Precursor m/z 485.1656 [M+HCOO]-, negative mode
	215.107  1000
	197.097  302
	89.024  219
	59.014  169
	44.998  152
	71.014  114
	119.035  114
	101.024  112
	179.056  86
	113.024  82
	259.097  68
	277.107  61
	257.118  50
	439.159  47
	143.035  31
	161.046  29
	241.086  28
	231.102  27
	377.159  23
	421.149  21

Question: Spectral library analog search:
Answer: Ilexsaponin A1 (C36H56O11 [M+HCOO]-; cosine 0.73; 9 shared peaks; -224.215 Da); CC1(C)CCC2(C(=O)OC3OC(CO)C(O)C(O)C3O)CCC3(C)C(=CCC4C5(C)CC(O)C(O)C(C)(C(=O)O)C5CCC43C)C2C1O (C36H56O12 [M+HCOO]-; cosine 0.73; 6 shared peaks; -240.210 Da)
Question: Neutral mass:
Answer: 440.1682
Question: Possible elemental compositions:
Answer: C21H28O10 (-1.9 ppm), C21H19F3N8 (-2.5 ppm), C23H22F6N2 (-3.0 ppm); 112 CHNOPSFCl formulas within 5 ppm
Question: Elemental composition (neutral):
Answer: C21H28O10
Question: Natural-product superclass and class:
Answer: Terpenoids > Sesquiterpenoids
Question: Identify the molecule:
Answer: Cichorioside B
Question: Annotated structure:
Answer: CC1=C2C(=O)C=C(COC3OC(CO)C(O)C(O)C3O)C2C2OC(=O)C(C)C2C(O)C1
Question: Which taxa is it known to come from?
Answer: Cichorium intybus, Cichorium endivia, Mulgedium pulchellum and 5 more
Question: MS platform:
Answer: Orbitrap ID-X
Question: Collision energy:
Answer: NCE 30%
